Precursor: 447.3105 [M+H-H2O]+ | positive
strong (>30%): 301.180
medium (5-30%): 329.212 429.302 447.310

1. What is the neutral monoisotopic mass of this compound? 464.3138
2. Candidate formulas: C27H44O6 (0.0 ppm), C21H45FN6S2 (+1.4 ppm), C18H38F2N10O2 (-2.0 ppm); 28 CHNOPSFCl formulas within 5 ppm
3. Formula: C27H44O6
4. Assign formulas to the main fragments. 429.302 C27H41O4+; 329.212 C21H29O3+; 301.180 C19H25O3+
5. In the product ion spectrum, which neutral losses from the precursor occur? H2O (water) to 429.302
6. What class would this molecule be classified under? Lipids and lipid-like molecules > Steroids and steroid derivatives
7. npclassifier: Terpenoids / Steroids / Ecdysteroids
8. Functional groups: ketone; alcohol; steroid-type tetracycle
9. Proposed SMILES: C(O)(CCC(C)C)C(C)(O)C1CCC2(O)C3=CC(=O)C4CC(O)C(O)CC4(C)C3CCC12C
10. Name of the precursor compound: Ponasterone A
11. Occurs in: Taxus cuspidata, Taxus brevifolia, Pteridium aquilinum, Taxus wallichiana and others
12. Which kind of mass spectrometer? Orbitrap ID-X
13. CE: 30% (normalized)
